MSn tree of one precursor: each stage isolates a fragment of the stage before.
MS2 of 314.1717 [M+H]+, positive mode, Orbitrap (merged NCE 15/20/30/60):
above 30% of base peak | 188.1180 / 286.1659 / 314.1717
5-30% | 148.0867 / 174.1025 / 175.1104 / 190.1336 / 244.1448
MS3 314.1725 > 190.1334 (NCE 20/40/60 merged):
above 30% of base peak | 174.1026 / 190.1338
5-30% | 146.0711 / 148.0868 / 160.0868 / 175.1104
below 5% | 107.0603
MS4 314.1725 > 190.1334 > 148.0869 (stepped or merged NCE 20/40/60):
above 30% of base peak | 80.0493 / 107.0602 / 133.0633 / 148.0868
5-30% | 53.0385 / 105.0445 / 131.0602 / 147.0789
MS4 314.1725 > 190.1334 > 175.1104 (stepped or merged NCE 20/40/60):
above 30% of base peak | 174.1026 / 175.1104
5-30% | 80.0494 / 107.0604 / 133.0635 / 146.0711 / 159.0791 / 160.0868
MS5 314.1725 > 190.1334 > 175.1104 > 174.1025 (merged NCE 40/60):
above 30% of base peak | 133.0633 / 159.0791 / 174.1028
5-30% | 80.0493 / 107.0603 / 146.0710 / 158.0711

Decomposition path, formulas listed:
C15H20N7O+ -(C4H4N4O)-> C11H16N3+ -(C3H6)-> C8H10N3+
C15H20N7O+ -(C4H4N4O)-> C11H16N3+ -(CH3)-> C10H13N3+ -(H)-> C10H12N3+
formula	C15H19N7O
smiles	CC(C)c1nc2cc(NC(=O)CCn3cnnn3)ccc2n1C
